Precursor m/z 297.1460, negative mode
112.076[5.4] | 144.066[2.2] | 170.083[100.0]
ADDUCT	[M-H]-
FORMULA	C14H22N2O5
PRECURSOR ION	C14H21N2O5-
FRAGMENTS	170.083 C8H12NO3-; 112.076 C6H10NO-
GROUPS	carboxylic acid; amide; lactam; morpholine
SMILES	C(=O)(O)CC1CN(C(=O)CN2CCCCCC2=O)CCO1
INSTRUMENT	Bruker timsTOF Pro 2
COLLISION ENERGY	40 eV
CCS	170.8
